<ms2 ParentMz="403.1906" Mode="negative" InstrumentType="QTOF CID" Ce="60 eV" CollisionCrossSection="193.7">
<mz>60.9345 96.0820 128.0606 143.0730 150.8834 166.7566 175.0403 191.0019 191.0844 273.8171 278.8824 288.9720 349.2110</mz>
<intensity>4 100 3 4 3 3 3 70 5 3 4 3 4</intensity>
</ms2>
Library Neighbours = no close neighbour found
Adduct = [M+HCOO]-
Neutral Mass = 358.1926
Formula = C17H30N2O4S
Groups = sulfone; urea
Smiles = C1(CCNC(=O)N2CCOCC(C3CCC3)C2)CCS(=O)(=O)CC1
